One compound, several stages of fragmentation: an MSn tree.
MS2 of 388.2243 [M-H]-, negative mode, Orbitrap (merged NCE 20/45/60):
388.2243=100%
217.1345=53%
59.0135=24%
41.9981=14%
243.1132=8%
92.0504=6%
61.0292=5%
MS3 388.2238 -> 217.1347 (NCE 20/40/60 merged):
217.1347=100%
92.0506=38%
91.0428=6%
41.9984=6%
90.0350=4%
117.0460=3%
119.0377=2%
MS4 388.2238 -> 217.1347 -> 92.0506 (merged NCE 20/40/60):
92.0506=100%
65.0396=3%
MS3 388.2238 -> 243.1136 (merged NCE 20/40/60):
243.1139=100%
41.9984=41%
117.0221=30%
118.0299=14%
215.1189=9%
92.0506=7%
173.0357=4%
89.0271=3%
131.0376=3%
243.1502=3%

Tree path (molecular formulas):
C21H30N3O4- -(C8H13NO3)-> C13H17N2O- -(C7H11NO)-> C6H6N-
C21H30N3O4- -(C7H15NO2)-> C14H15N2O2-
{"formula": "C21H31N3O4", "smiles": "O=C(Nc1ccc(C(=O)N2CCCCCC2)cc1)N1CCC(OCCO)CC1"}
